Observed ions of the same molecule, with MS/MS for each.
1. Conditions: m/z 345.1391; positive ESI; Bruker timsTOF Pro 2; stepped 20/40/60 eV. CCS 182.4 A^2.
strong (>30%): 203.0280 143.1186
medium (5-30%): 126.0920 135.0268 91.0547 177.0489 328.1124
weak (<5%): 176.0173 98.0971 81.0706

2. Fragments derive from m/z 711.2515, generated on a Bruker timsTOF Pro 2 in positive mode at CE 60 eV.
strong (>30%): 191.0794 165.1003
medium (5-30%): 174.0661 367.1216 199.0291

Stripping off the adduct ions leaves 344.1318 from 345.1391 as [M+H]+; 344.1311 from 711.2515 as [2M+Na]+.
FORMULA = C17H20N4O2S
FRAGMENTS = from the [2M+Na]+ precursor, 191.0794 C8H12N2NaO2+; 165.1003 C7H14N2NaO+
SMILES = NC(=O)C1CCCCC1NC(=O)Nc1nc(-c2ccccc2)cs1
